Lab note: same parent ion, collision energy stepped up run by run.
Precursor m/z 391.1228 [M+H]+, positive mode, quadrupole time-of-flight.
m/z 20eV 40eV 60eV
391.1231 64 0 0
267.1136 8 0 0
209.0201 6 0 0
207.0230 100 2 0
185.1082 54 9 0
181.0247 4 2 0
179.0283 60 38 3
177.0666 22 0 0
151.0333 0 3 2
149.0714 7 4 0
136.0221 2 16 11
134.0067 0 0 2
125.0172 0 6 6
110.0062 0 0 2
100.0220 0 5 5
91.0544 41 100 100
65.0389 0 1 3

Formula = C21H18N4O2S
Smiles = c1(N(Cc2ccccc2)C(=O)CCc2nc(-c3ccsc3)no2)ccccn1
